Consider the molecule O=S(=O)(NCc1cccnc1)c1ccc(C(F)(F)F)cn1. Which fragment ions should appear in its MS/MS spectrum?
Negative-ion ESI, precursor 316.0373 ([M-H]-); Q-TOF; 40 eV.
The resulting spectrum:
78.036; 98 / 108.025; 16 C6H3FN- / 126.016; 28 C6H2F2N- / 146.022; 58 C6H3F3N- / 153.026; 10 / 159.018; 25 / 162.017; 41 / 165.045; 10 / 173.034; 35 / 185.052; 17 / 192.057; 43 / 205.058; 13 / 212.064; 37 / 223.050; 9 / 232.069; 100 / 252.076; 64
